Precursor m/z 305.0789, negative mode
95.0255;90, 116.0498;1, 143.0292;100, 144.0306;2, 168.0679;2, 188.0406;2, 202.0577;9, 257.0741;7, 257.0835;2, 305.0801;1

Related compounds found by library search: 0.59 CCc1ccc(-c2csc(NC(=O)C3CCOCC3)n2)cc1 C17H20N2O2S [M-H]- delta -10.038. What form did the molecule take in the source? [M-H]-. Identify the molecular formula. C15H18N2OS2. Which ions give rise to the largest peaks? 257.0741 C14H13N2OS-; 202.0577 C11H10N2S-; 143.0292 C5H7N2OS-. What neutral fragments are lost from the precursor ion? CH4S (methanethiol) to 257.0741. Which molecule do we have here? N-[5-methyl-4-(4-methylphenyl)-1,3-thiazol-2-yl]-3-(methylsulfanyl)propanamide. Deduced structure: CSCCC(=O)Nc1nc(-c2ccc(C)cc2)c(C)s1. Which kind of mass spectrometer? Bruker timsTOF Pro 2. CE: 40 eV. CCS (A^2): 181.3.
